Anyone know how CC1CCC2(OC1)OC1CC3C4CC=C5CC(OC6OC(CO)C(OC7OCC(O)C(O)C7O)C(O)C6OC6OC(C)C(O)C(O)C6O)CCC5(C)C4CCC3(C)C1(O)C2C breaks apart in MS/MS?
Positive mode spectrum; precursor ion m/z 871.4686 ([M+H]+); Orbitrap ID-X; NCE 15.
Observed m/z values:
575.3607 <6%>,
431.3145 <9%> <C27H43O4+>,
413.3047 <100%> <C27H41O3+>,
395.2941 <35%> <C27H39O2+>,
309.1184 <13%>,
279.1075 <18%>,
147.0645 <9%> <C6H11O4+>,
129.0540 <11%> <C6H9O3+>,
85.0279 <9%> <C4H5O2+>
